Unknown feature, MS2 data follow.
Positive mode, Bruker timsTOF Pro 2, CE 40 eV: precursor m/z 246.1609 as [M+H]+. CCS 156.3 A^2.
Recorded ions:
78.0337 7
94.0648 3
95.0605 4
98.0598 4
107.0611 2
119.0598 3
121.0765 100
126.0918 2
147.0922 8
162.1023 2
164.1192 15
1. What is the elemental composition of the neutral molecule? C14H19N3O
2. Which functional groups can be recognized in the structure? amide; aniline nitrogen; pyridine; piperazine
3. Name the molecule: 1-cyclobutanecarbonyl-4-(pyridin-2-yl)piperazine
4. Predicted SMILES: O=C(C1CCC1)N1CCN(c2ccccn2)CC1
